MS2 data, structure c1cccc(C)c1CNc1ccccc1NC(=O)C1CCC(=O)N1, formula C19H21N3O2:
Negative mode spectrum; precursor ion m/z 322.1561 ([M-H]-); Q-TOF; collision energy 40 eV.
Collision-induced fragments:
s, over 30% | 133.0410 [C7H5N2O-]
m, 5 to 30% | 107.0613 [C6H7N2-] / 117.0460 [C7H5N2-] / 200.0833 [C11H10N3O-]
CCS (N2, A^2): 182.5
